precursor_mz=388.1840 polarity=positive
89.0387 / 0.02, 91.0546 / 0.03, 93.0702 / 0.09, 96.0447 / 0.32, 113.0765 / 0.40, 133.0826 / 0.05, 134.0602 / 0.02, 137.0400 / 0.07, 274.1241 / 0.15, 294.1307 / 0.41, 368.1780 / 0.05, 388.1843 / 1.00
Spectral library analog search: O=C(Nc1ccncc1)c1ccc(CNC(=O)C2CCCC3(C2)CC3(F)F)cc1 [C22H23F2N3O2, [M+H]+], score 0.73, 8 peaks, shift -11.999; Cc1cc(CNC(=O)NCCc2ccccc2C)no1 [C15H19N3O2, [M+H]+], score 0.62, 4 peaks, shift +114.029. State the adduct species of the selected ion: [M+H]+. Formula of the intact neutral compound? C21H23F2N3O2. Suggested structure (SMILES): CC1(C(=O)NCc2ccc(C(=O)Nc3ccncc3)cc2)CCC(F)(F)CC1. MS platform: Bruker timsTOF Pro 2. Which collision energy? 20/40/60 eV combined. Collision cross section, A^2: 194.9.
